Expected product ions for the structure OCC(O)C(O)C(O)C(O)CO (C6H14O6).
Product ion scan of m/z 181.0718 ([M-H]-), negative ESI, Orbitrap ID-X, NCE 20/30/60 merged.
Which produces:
41.003 10
43.018 10
44.998 6
55.018 9
59.013 67
71.013 64
73.029 22
85.029 9
89.024 36
97.029 4
101.024 50
113.024 8
119.035 6
163.061 8
181.071 100
